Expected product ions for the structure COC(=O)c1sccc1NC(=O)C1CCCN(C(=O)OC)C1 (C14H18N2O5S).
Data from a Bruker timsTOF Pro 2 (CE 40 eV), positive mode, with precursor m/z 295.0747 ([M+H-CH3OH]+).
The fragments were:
    235.054   3
    181.008   3
    169.008   11
    164.018   3
    163.034   3
    151.981   100
    138.001   9
    112.077   5
    94.064   6
    84.081   11
    67.055   4
CCS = 157.6
